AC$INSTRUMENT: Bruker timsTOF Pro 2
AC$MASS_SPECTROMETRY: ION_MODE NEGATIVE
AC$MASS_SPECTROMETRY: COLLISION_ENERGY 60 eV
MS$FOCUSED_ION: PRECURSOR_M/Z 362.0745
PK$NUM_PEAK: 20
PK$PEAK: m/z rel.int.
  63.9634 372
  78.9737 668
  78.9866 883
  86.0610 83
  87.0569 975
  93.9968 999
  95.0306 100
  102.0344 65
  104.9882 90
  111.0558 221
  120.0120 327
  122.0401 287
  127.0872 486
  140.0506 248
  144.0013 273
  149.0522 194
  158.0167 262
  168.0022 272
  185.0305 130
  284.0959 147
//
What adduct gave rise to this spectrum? [M-H]-. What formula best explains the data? C14H19ClFN3O3S. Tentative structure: CC(NS(C)(=O)=O)C(=O)NC1CCN(c2ccc(F)c(Cl)c2)C1.
